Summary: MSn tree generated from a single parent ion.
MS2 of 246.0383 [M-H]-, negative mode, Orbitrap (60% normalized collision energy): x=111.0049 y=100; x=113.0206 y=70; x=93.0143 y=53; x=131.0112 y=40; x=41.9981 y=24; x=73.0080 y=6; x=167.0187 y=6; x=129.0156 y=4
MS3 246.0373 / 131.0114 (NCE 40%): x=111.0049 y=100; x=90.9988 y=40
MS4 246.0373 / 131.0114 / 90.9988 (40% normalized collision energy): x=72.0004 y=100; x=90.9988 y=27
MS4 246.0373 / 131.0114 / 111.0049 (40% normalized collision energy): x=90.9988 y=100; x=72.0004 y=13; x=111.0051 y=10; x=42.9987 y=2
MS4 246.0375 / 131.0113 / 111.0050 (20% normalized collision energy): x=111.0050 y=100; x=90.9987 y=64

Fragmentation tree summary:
C10H7F3NO3-, minus C4H5NO3 gives C6H2F3-, minus F2H2 gives C6F-
C10H7F3NO3-, minus C4H5NO3 gives C6H2F3-, minus FH gives C6HF2-
C10H7F3NO3-, minus C4H5NO3 gives C6H2F3-, minus FH gives C6HF2-
Formula	C10H8F3NO3
Smiles	CC(NC(=O)c1ccc(F)c(F)c1F)C(=O)O
